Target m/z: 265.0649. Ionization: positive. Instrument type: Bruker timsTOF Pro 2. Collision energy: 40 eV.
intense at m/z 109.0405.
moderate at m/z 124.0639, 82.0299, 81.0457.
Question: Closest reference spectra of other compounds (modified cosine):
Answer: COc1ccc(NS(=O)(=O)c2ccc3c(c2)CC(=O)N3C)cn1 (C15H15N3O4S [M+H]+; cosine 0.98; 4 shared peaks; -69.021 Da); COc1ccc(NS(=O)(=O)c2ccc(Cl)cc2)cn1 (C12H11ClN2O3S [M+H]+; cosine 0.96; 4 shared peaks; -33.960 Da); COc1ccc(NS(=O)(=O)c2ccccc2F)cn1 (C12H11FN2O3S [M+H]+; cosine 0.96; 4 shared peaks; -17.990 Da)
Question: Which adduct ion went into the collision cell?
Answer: [M+H]+
Question: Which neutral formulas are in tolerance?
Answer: C12H12N2O3S (+2.9 ppm), C9H11ClF2N4O (-5.0 ppm), C13H5FN6 (+6.3 ppm), C14H13ClO3 (+8.7 ppm); 41 CHNOPSFCl formulas within 10 ppm
Question: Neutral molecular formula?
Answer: C12H12N2O3S
Question: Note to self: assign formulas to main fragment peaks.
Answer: 124.0639 C6H8N2O+, 109.0405 C5H5N2O+, 81.0457 C4H5N2+
Question: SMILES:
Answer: COc1ccc(NS(=O)(=O)c2ccccc2)cn1
